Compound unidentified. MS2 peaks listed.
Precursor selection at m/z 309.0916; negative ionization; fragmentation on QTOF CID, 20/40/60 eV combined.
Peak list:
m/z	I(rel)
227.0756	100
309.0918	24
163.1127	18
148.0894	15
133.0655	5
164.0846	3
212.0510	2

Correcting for [M-H]-, the parent compound comes out at 309.0916 + 1.0073 = 310.0989 Da.
Accurate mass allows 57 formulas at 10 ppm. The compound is C14H18N2O4S (+0.5 ppm, 7 rings plus double bonds).
MS2 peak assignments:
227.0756 C11H15O3S-, loss of C3H2N2O
163.1127 C11H15O-, loss of C3H2N2O3S
148.0894 C10H12O-, loss of C4H5N2O3S
Fragments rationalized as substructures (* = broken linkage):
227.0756 *S(=O)(=O)c1cc(C(C)C)c(OC)cc1C
163.1127 *c1cc(C(C)C)c(OC)cc1C
What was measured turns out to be CC(C)c1cc(S(=O)(=O)Nc2ccon2)c(C)cc1OC, i.e. C14H18N2O4S.
